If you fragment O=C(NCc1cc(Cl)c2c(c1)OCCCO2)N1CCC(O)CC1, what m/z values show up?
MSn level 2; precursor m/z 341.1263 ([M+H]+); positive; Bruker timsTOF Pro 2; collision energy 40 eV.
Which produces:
mz_array <- c(84.082, 102.092, 105.071, 128.072, 133.066, 141.011, 151.032, 157.006, 169.006, 169.042, 197.038)
intensity_array <- c(19, 5, 4, 22, 8, 3, 2, 9, 54, 3, 100)
label <- c("C5H10N+", "C5H12NO+", "C8H9+", "C6H10NO2+", "C9H9O+", "C7H6ClO+", "C9H8Cl+", "C7H6ClO2+", "C8H6ClO2+", "C9H10ClO+", NA)
Collision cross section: 184.0
